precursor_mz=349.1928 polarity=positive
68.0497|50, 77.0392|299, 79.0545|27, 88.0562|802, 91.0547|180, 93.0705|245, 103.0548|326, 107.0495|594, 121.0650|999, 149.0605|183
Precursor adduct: [M+H]+. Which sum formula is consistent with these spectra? C19H25FN2O3. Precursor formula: C19H26FN2O3+. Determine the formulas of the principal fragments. 121.0650 C8H9O+, 107.0495 C7H7O+, 103.0548 C8H7+, 91.0547 C7H7+, 88.0562 C4H7FN+. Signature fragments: 91.0547 = benzyl/tropylium. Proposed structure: NC(=O)C1CC(F)CN1C(=O)CCc1cccc(OC2CCCC2)c1. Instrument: Bruker timsTOF Pro 2. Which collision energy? 60 eV. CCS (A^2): 178.6.
